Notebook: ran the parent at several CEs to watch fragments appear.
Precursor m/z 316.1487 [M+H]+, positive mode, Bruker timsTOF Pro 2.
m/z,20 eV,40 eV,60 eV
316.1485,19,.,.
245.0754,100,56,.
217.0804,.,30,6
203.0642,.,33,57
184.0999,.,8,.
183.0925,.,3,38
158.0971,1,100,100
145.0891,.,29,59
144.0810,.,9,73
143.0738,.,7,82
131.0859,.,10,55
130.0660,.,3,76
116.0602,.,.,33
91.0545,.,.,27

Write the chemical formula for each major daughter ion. 245.0754 C13H13N2OS+; 217.0804 C12H13N2S+; 203.0642 C11H11N2S+; 91.0545 C7H7+. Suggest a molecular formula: C17H21N3OS. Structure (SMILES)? Cc1cc(C)cc(-n2ccnc2SCC(=O)N2CCCC2)c1.
